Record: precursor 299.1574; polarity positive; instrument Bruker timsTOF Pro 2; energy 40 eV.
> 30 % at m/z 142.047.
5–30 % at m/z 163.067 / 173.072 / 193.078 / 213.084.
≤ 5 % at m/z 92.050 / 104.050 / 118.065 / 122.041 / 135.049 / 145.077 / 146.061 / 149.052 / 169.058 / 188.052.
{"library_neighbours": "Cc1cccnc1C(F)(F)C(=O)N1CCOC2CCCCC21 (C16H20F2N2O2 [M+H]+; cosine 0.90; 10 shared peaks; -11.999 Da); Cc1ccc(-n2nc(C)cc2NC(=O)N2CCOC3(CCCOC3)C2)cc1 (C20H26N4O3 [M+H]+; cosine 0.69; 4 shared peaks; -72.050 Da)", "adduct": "[M+H]+", "formula": "C15H20F2N2O2", "fragments": "213.084 C10H11F2N2O+, 163.067 C9H8FN2+, 142.047 C7H6F2N+", "rdbe": "6", "smiles": "C1(C)(CC)COCCN1C(=O)C(F)(F)c1ncccc1C", "name": "1-(3-ethyl-3-methylmorpholin-4-yl)-2,2-difluoro-2-(3-methylpyridin-2-yl)ethan-1-one"}
